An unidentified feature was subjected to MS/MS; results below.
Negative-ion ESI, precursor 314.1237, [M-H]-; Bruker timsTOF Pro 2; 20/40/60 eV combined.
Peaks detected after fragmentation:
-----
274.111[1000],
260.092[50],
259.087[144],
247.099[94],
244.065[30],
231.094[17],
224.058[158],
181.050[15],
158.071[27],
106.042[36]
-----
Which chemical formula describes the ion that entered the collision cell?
C13H15F3N5O-
Write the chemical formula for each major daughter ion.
274.111 C13H13FN5O-; 259.087 C12H10FN5O-
Composition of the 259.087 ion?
C12H10FN5O-
Precursor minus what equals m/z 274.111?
F2H2
Proposed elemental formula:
C13H16F3N5O
What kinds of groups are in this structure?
amide, pyrazole, trifluoromethyl
Structure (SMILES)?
Cc1cc(C(=O)NC(c2c(C)nn(C)c2C)C(F)(F)F)[nH]n1
Substance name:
3-methyl-N-[2,2,2-trifluoro-1-(1,3,5-trimethyl-1H-pyrazol-4-yl)ethyl]-1H-pyrazole-5-carboxamide
